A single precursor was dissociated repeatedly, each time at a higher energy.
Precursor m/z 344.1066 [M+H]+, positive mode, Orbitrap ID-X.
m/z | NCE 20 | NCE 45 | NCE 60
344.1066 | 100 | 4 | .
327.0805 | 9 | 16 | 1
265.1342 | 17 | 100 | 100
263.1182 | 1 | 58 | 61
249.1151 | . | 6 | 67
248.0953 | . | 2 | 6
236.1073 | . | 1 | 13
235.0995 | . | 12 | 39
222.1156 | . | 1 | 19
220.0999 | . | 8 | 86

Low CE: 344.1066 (C17H18N3O3S+) most intense. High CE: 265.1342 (C17H17N2O+) most intense.
Interpreted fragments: 327.0805 C17H15N2O3S+, 265.1342 C17H17N2O+, 263.1182 C17H15N2O+, 249.1151 C17H15NO+, 236.1073 C16H14NO+, 235.0995 C16H13NO+, 222.1156 C15H14N2+. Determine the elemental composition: C17H17N3O3S. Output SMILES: COc1ccc2c(-c3ccc(CNS(N)(=O)=O)cc3)ccnc2c1. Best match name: Enpp-1-IN-1.
